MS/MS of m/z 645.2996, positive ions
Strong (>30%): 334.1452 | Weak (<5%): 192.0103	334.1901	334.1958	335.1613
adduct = [2M+Na]+
formula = C16H25NO3S
fragments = 334.1452 C16H25NNaO3S+
smiles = CS(=O)(=O)c1ccc(NCCCC2CCCCC2O)cc1
instrument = Bruker timsTOF Pro 2
collision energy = 60 eV
ccs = 240.3
